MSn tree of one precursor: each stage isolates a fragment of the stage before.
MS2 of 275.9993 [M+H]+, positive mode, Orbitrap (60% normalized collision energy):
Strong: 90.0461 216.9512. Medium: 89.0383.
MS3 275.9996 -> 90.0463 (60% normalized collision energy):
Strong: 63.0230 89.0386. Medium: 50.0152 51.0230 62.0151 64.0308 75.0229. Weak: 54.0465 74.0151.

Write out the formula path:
C8H11IN3+ -(CH5IN3)-> C7H6+
1. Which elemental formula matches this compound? C8H10IN3
2. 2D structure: NC(N)=NCc1cccc(I)c1
3. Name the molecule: Iobenguane
